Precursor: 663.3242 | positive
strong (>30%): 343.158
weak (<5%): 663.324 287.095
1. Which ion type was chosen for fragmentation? [2M+Na]+
2. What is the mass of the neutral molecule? 320.1671
3. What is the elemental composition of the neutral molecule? C16H24N4OS
4. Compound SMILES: Cc1csc(C(C)(C)NC(=O)c2cc(C)n(C(C)(C)C)n2)n1
5. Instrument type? Bruker timsTOF Pro 2
6. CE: stepped 20/40/60 eV
7. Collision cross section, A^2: 270.0
